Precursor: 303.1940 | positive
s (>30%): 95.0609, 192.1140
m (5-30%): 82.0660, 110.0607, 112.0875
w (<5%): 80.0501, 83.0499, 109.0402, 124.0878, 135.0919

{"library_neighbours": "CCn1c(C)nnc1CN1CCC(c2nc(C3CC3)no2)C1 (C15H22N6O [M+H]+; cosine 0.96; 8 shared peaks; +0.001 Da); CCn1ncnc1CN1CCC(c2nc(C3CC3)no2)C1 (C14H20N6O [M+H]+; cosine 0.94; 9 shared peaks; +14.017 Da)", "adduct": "[M+H]+", "candidate_formulas": "C14H26F4O2 (-0.6 ppm), C13H27N4O2P (-1.5 ppm), C14H27ClN4O (-2.0 ppm), C15H22N6O (+4.0 ppm); 16 CHNOPSFCl formulas within 10 ppm", "formula": "C15H22N6O", "fragments": "192.1140 C10H14N3O+, 112.0875 C5H10N3+, 95.0609 C5H7N2+, 82.0660 C5H8N+", "groups": "tertiary amine; pyrrolidine", "smiles": "N1(Cc2nnc(CC)n2C)CCC(c2nc(C3CC3)no2)C1", "instrument": "Bruker timsTOF Pro 2", "collision_energy": "40 eV", "ccs": "172.6"}
